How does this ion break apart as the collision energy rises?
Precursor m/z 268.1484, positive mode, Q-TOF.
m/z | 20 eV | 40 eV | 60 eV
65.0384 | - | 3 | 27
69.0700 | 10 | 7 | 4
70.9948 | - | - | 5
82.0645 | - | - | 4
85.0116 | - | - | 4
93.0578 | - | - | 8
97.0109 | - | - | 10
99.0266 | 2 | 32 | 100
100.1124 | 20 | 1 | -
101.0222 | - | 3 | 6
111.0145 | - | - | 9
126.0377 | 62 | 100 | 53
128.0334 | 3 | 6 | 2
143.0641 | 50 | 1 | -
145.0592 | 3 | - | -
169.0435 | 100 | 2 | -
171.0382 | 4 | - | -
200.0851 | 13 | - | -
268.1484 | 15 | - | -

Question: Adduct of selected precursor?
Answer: [M+H]+
Question: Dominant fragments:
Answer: 200.0851 C8H14N3OS+, 169.0435 C7H9N2OS+, 143.0641 C6H11N2S+, 126.0377 C6H8NS+, 100.1124 C6H14N+, 97.0109 C5H5S+, 65.0384 C5H5+
Question: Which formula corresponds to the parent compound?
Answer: C13H21N3OS
Question: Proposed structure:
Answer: CCc1cnc(CNC(=O)N(C)C(C)C2CC2)s1
